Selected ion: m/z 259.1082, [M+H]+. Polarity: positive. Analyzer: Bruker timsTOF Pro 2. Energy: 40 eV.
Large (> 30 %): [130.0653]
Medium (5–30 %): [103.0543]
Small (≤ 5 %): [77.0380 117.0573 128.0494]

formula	C14H14N2O3
smiles	c1cc2ccccc2n1CC(=O)N1CC(C(=O)O)C1
